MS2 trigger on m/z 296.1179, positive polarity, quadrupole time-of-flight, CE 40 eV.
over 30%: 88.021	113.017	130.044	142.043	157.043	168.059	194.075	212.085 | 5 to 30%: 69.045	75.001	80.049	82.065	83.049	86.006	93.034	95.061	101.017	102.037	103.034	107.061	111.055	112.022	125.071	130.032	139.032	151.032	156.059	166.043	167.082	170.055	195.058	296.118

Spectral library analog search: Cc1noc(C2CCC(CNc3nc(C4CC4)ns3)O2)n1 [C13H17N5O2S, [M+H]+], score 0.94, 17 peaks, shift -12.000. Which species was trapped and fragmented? [M+H]+. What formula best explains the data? C12H17N5O2S. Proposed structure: CCc1nsc(NCC2CCC(c3nc(C)no3)O2)n1. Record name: 3-ethyl-N-{[(2R,5S)-5-(3-methyl-1,2,4-oxadiazol-5-yl)oxolan-2-yl]methyl}-1,2,4-thiadiazol-5-amine.
